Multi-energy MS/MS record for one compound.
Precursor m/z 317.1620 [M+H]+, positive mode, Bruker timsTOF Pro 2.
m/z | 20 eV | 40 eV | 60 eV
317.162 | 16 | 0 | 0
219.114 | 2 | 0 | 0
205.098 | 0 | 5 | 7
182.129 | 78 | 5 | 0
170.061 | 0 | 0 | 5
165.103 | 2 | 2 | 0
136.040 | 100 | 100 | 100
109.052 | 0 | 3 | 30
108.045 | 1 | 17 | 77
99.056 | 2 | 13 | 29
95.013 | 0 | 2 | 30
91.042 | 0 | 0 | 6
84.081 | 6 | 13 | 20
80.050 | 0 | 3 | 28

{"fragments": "182.129 C9H16N3O+; 136.040 C7H6NO2+; 108.045 C6H6NO+; 99.056 C4H7N2O+; 84.081 C5H10N+; 80.050 C5H6N+", "formula": "C16H20N4O3", "name": "6-hydroxy-2-methyl-N-[(1S,2R)-2-[(1-methyl-1H-pyrazol-4-yl)oxy]cyclopentyl]pyridine-3-carboxamide", "smiles": "Cc1nc(O)ccc1C(=O)NC1CCCC1Oc1cnn(C)c1"}
